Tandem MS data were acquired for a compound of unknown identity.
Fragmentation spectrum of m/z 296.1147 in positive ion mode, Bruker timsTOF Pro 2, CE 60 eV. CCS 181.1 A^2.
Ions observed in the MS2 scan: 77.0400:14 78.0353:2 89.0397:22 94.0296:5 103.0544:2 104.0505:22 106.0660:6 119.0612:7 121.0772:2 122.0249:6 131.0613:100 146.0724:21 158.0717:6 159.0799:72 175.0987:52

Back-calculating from [M+H]+, 296.1147 - 1.0073 yields a neutral mass of 295.1074 Da.
With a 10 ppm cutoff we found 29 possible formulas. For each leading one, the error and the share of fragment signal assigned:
C15H13N5O2 +1.7 ppm, 100%
C12H14FN5O3 -2.2 ppm, 100%
C12H17N5O2S -9.7 ppm, 100%
Equal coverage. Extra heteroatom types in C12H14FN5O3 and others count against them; C15H13N5O2 stands (+1.7 ppm, RDBE 12).
With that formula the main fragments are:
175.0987 C9H11N4+, loss of C6H3NO2
158.0717 C9H8N3+, loss of C6H6N2O2
146.0724 C8H8N3+, loss of C7H6N2O2
122.0249 C6H4NO2+, loss of C9H10N4
119.0612 C7H7N2+, loss of C8H7N3O2
106.0660 C7H8N+, loss of C8H6N4O2
104.0505 C7H6N+, loss of C8H8N4O2
89.0397 C7H5+, loss of C8H9N5O2
77.0400 C6H5+, loss of C9H9N5O2; phenyl
All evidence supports C15H13N5O2 with the connectivity O=C(NCc1ccc(-n2cncn2)cc1)c1cccnc1O.
